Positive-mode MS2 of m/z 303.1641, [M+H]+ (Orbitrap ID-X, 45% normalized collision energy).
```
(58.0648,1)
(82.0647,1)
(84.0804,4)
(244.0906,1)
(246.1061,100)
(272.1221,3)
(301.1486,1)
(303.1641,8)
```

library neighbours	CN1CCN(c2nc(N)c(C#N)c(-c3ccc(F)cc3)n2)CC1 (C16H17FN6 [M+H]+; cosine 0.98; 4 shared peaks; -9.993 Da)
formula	C16H22N4S
precursor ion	C16H23N4S+
rdbe	8
smiles	CN1CCN(c2ncnc3sc4c(c23)CCCCC4)CC1
name	3-(4-methylpiperazin-1-yl)-8-thia-4,6-diazatricyclo[7.5.0.0^{2,7}]tetradeca-1(9),2,4,6-tetraene
